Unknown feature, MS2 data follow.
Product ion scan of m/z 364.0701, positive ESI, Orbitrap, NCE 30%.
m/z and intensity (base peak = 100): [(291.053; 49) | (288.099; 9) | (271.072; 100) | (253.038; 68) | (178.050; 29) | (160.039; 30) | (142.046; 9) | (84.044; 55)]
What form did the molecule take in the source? [M+H]+
Proposed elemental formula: C16H14ClN3O5
Which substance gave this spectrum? TNF-alpha-IN-1
What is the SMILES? O=C(CCl)NCc1cccc2c1C(=O)N(C1CCC(=O)NC1=O)C2=O
